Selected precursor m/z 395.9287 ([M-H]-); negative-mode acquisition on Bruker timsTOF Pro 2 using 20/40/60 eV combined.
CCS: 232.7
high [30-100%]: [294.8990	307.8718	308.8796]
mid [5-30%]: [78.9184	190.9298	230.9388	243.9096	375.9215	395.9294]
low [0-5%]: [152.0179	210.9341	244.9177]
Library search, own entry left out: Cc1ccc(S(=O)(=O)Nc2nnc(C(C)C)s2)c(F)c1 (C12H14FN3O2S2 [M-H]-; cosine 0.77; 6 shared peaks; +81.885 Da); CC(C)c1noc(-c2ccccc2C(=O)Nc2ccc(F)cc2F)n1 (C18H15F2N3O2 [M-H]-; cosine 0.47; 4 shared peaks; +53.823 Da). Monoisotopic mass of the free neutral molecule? 396.9366. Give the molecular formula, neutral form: C11H10BrF2N3O2S2. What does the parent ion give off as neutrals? FH (hydrogen fluoride) to 375.9215. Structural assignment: CC(C)c1nnc(NS(=O)(=O)c2cc(F)c(Br)cc2F)s1.
